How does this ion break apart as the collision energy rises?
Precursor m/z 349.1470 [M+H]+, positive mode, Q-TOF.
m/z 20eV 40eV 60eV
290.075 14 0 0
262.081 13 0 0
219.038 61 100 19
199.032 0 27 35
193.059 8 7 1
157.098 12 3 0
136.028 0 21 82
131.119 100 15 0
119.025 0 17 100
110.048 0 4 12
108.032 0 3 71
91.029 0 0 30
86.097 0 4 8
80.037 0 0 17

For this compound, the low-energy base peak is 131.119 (C6H15N2O+) and the high-energy base peak is 119.025 (C6H3N2O+).
Note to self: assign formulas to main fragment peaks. 290.075 C11H11F3N3O3+; 262.081 C10H11F3N3O2+; 219.038 C8H6F3N2O2+; 157.098 C7H13N2O2+; 131.119 C6H15N2O+; 119.025 C6H3N2O+; 110.048 C5H6N2O+; 108.032 C5H4N2O+. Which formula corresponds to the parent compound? C14H19F3N4O3. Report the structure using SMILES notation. CCCNC(=O)C(C)NC(=O)Nc1ccc(OCC(F)(F)F)nc1. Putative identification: N-propyl-2-({[6-(2,2,2-trifluoroethoxy)pyridin-3-yl]carbamoyl}amino)propanamide.
